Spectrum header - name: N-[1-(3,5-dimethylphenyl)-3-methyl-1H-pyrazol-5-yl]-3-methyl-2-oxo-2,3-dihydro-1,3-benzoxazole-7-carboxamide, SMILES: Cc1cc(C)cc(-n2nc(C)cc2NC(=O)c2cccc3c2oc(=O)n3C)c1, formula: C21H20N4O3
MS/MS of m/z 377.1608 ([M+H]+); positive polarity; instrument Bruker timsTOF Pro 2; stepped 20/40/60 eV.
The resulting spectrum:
mz 92.050 | rel 2 | label C6H6N+
mz 120.045 | rel 22 | label C7H6NO+
mz 148.040 | rel 6 | label C8H6NO2+
mz 176.036 | rel 71 | label C9H6NO3+
mz 203.119 | rel 3
mz 377.163 | rel 100 | label C21H21N4O3+
Collision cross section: 189.3
